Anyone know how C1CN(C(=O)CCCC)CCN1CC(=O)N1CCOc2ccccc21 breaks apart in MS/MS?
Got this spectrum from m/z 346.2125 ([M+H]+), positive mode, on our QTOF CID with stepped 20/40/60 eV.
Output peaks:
99.092 52 C5H11N2+
128.107 5 C7H14NO+
154.123 5 C9H16NO+
183.150 100 C10H19N2O+
262.156 35 C14H20N3O2+
346.213 64 C19H28N3O3+
CCS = 193.2
